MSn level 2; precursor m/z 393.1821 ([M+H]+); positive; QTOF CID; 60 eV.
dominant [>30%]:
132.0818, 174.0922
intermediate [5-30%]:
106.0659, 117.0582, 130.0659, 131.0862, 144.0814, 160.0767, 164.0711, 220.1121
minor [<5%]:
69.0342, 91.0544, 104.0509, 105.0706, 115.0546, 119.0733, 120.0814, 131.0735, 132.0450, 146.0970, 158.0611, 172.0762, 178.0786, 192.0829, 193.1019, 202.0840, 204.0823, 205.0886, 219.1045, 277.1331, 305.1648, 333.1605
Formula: C23H24N2O4
Groups: ester, amide, lactam, methoxy, benzene ring
Smiles: COC(=O)c1cccc2c1CCCN2C(=O)Cc1ccc(N2CCCC2=O)cc1
